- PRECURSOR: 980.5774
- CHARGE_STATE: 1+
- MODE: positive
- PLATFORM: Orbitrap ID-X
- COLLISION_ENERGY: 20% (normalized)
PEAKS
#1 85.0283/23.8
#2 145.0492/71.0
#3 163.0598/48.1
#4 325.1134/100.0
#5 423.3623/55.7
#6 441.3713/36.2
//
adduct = [M+NH4]+
neutral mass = 962.5450
formula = C48H82O19
fragments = 441.3713 C30H49O2+; 423.3623 C30H47O+; 163.0598 C6H11O5+; 145.0492 C6H9O4+; 85.0283 C4H5O2+
class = Lipids and lipid-like molecules / Steroids and steroid derivatives
smiles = CC(CCC(OC1OC(COC2OC(CO)C(O)C(O)C2O)C(O)C(O)C1OC1OC(CO)C(O)C(O)C1O)C(C)(C)O)C1CCC2(C)C3CC=C4C(CCC(O)C4(C)C)C3(C)C(O)CC12C
name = Mogroside III A1
